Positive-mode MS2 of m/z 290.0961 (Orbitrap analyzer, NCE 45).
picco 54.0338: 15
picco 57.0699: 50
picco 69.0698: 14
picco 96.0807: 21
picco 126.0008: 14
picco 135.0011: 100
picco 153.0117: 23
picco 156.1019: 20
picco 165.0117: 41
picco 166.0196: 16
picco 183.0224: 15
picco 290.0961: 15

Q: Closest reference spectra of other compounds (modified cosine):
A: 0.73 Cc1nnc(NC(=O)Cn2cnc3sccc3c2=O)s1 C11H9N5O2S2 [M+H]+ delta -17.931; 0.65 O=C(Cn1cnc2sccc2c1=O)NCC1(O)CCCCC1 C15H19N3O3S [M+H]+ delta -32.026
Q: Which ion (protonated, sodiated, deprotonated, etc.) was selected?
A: [M+H]+
Q: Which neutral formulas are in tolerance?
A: C12H9F2N7 (+0.3 ppm), C14H15N3O2S (+1.1 ppm), C11H13F6NO (-4.5 ppm); 19 CHNOPSFCl formulas within 5 ppm
Q: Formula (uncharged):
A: C14H15N3O2S
Q: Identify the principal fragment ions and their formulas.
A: 165.0117 C7H5N2OS+; 153.0117 C6H5N2OS+; 135.0011 C6H3N2S+; 96.0807 C6H10N+; 57.0699 C4H9+
Q: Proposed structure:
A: O=c1c2ccsc2ncn1Cc1cc(C(C)(C)C)on1
